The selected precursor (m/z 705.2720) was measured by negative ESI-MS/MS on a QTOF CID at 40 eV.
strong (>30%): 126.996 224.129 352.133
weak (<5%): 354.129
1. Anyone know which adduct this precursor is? [2M-H]-
2. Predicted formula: C18H24ClNO4
3. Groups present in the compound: carboxylic acid, amide, benzene ring, piperidine, aryl chloride
4. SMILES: O=C(CC(C)(C)CC(=O)O)N1CCC(Oc2ccccc2Cl)CC1
5. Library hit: 5-[4-(2-chlorophenoxy)piperidin-1-yl]-3,3-dimethyl-5-oxopentanoic acid
